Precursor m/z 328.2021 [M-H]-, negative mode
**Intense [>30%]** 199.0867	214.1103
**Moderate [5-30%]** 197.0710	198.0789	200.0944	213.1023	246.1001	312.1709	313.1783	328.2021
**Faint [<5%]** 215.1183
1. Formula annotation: C19H27N3O2
2. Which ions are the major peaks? 312.1709 C18H22N3O2-; 214.1103 C13H14N2O-; 200.0944 C12H12N2O-; 199.0867 C12H11N2O-; 198.0789 C12H10N2O-
3. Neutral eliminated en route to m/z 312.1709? CH4
4. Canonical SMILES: c12ccc(N(C)C)cc1c(=O)c(CN1CC(C)OC(C)C1)c(C)[nH]2
5. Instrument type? Orbitrap ID-X
6. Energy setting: NCE 60
